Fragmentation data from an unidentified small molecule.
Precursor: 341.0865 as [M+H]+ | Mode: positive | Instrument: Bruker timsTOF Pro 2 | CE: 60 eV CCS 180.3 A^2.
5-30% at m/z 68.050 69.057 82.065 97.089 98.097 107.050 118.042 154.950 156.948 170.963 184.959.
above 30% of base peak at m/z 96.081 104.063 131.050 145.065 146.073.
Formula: C15H21BrN2O2
Smiles: CCNC(=O)CN1CCC(Oc2cccc(Br)c2)CC1
